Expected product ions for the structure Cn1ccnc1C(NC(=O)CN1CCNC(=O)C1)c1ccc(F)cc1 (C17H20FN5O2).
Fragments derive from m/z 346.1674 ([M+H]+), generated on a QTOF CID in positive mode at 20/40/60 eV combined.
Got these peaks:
85.0767 = 40;
113.0716 = 44;
121.0454 = 29;
128.0501 = 30;
148.0561 = 127;
173.0516 = 20;
188.0750 = 82;
189.0829 = 999;
346.1682 = 324
CCS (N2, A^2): 177.0
